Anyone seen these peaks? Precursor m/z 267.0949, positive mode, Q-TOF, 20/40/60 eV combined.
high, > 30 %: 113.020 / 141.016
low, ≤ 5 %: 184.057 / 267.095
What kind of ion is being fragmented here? [M+H]+
Chemical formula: C13H12F2N2O2
Looking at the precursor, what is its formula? C13H13F2N2O2+
Major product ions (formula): 184.057 C9H8F2NO+; 141.016 C7H3F2O+; 113.020 C6H3F2+
Anyone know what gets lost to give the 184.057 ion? C4H5NO
What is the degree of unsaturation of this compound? 8
Which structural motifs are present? amide; benzene ring; aryl fluoride
What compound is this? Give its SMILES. Cc1cc(CN(C)C(=O)c2cc(F)ccc2F)no1
Exam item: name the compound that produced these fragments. 2,5-difluoro-N-methyl-N-[(5-methyl-1,2-oxazol-3-yl)methyl]benzamide
